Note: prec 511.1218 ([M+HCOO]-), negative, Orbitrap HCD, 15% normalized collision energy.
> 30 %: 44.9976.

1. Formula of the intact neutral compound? C21H26N2O6S2
2. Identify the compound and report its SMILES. CCN(CC)S(=O)(=O)c1ccc2c(c1)oc(=O)c1cc(S(=O)(=O)N(CC)CC)ccc12
